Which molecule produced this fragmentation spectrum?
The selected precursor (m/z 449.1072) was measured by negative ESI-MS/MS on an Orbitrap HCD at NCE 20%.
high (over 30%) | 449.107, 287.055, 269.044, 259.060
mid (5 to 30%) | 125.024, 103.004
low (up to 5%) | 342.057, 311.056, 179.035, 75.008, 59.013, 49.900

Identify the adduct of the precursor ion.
[M-H]-
Which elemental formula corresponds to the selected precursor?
C21H21O11-
Any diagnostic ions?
59.013 = acetate or sugar cross-ring ion
From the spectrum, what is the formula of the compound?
C21H22O11
Likely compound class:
Flavonoids / Flavonoid glycosides
What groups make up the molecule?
ketone; phenol; alcohol; glycoside; benzene ring
What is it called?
Hovetrichoside C
Canonical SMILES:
c12c(OC3OC(CO)C(O)C(O)C3O)cc(O)cc1OC(O)(Cc1ccc(O)cc1)C2=O
Detected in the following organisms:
Hovenia trichocarpa
